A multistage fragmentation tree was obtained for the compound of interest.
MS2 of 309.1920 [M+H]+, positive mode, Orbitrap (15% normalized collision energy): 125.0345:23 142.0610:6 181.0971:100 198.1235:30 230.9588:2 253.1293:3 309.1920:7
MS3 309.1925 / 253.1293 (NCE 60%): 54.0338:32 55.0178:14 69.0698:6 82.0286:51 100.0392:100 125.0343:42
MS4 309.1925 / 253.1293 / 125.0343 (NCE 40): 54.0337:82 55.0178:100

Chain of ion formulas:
C15H25N4O3+, minus C4H8 gives C11H17N4O3+, minus C6H12N2O gives C5H5N2O2+
Deduce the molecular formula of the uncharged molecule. C15H24N4O3. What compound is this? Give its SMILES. CC(C)(C)n1cc(CNC(=O)NCC2CCC2)c(=O)[nH]c1=O.
